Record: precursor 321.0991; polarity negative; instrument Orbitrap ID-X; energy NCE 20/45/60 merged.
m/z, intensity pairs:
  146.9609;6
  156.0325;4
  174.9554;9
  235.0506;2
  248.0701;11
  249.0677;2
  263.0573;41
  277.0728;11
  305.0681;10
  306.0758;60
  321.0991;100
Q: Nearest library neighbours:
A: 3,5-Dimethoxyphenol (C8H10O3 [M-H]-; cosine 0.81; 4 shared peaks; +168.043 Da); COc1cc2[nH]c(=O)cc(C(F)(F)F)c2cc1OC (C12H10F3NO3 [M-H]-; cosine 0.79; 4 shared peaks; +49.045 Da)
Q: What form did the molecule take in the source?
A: [M-H]-
Q: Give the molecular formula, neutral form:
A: C17H14N4O3
Q: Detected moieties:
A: methoxy, benzene ring, pyrimidine
Q: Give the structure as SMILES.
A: COc1cc(OC)cc(-c2nc3c4ccccc4[nH]c(=O)n3n2)c1
